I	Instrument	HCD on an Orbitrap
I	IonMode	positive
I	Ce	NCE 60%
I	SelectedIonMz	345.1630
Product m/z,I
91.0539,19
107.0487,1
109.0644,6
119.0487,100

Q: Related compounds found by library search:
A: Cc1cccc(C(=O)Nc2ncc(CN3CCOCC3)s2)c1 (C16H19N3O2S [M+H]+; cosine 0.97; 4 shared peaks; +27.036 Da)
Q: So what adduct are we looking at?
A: [M+H]+
Q: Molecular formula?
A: C19H24N2O2S
Q: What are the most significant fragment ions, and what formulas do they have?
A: 119.0487 C8H7O+, 109.0644 C7H9O+, 91.0539 C7H7+
Q: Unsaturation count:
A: 9
Q: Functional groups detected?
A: amide; tertiary amine; benzene ring; morpholine; thiophene
Q: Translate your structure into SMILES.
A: Cc1ccccc1C(=O)NC(C)C(c1cccs1)N1CCOCC1
